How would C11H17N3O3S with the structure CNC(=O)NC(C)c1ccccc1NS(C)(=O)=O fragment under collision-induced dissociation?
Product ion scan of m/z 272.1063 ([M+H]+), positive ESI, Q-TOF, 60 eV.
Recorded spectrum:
Intense (over 30%)	91.054 [C7H7+]	118.064 [C8H8N+]
Moderate (5 to 30%)	89.037	91.056	93.058 [C6H7N+]	104.047	117.061	119.075
CCS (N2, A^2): 158.0
